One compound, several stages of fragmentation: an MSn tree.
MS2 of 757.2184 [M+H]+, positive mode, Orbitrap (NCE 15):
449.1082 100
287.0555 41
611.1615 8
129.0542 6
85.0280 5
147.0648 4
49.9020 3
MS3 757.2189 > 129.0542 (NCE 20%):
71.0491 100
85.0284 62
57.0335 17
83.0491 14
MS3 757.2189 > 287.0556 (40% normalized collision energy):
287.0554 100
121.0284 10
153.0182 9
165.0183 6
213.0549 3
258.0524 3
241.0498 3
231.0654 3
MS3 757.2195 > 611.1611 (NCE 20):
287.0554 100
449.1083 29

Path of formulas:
C33H41O20+ -(C27H32O17)-> C6H9O3+
C33H41O20+ -(C18H30O14)-> C15H11O6+
C33H41O20+ -(C6H10O4)-> C27H31O16+
1. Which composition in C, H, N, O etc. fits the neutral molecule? C33H40O20
2. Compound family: Phenylpropanoids and polyketides > Flavonoids > Flavonoid glycosides
3. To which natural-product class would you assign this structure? Shikimates and Phenylpropanoids > Flavonoids
4. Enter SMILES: CC1OC(OC2C(Oc3c(-c4ccc(O)cc4)oc4cc(OC5OC(CO)C(O)C(O)C5O)cc(O)c4c3=O)OC(CO)C(O)C2O)C(O)C(O)C1O
5. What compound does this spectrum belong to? Kaempferol 3-O-neohesperidoside 7-O-glucoside
